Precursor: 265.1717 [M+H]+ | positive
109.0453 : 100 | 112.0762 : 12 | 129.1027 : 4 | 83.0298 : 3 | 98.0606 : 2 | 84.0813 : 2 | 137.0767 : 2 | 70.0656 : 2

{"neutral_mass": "264.1638", "formula": "C15H21FN2O", "precursor_ion": "C15H22FN2O+", "fragments": "129.1027 C6H13N2O+, 112.0762 C6H10NO+, 109.0453 C7H6F+", "smiles": "CCC(NC1CCC(=O)N(C)C1)c1ccccc1F", "name": "5-{[1-(2-fluorophenyl)propyl]amino}-1-methylpiperidin-2-one", "instrument": "Bruker timsTOF Pro 2", "collision_energy": "40 eV", "ccs": "161.9"}
